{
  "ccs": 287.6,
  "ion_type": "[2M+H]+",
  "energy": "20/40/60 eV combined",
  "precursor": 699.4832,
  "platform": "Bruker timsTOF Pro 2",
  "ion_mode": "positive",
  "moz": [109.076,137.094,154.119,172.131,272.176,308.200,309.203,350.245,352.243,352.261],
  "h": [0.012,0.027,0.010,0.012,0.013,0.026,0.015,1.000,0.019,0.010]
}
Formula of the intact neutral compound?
C19H31N3O3
Top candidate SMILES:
c1(C)c(CC(=O)N2CCC3(CC2)CC(O)CCO3)c(C)nn1C(C)C
Which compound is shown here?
2-[3,5-dimethyl-1-(propan-2-yl)-1H-pyrazol-4-yl]-1-{4-hydroxy-1-oxa-9-azaspiro[5.5]undecan-9-yl}ethan-1-one
